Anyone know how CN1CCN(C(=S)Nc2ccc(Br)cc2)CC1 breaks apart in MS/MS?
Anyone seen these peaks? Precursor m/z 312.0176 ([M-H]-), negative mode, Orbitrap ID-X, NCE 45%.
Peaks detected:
S (above 30% of base peak): 57.975 78.918 211.916 312.016
